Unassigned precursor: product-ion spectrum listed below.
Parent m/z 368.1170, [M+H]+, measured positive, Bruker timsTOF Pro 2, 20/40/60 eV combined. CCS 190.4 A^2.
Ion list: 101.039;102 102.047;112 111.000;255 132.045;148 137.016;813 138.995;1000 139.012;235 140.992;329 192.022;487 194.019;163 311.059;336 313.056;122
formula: C20H18ClN3O2
groups: amide; aniline nitrogen; benzene ring; aryl chloride
smiles: C=CCNC(=O)c1ccccc1NCc1ncc(-c2ccccc2Cl)o1
